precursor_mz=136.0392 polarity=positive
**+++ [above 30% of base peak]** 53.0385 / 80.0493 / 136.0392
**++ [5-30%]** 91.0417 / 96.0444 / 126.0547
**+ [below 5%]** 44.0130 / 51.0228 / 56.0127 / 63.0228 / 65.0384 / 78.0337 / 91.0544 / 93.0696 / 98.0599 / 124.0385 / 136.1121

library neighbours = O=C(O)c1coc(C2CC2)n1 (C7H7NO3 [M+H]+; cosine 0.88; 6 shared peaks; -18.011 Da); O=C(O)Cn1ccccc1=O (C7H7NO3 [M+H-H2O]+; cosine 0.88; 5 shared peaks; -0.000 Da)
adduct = [M+H-H2O]+
neutral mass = 153.0426
formula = C7H7NO3
fragments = 96.0444 C5H6NO+; 91.0417 C6H5N+; 80.0493 C5H6N+
smiles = Cc1cc[nH]c(=O)c1C(=O)O
instrument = Orbitrap ID-X, MSn scans merged into one pseudo-MS2
collision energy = NCE 20/40/45/60 merged
